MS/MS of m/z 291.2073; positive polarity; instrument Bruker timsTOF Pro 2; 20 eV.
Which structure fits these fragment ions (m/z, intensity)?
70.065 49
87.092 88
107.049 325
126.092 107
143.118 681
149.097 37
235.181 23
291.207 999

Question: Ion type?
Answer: [M+H]+
Question: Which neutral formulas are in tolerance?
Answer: C10H26N8S (-0.3 ppm), C17H26N2O2 (+2.1 ppm), C15H31O3P (-3.6 ppm), C10H23FN8O (+7.4 ppm), C14H30N2O2S (-9.6 ppm); 8 CHNOPSFCl formulas within 10 ppm
Question: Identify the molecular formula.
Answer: C17H26N2O2
Question: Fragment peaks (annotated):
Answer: 143.118 C7H15N2O+; 126.092 C7H12NO+; 107.049 C7H7O+; 87.092 C4H11N2+; 70.065 C4H8N+
Question: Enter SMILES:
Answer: CCC(=O)N1CCC(NC(C)CCc2ccc(O)cc2)C1
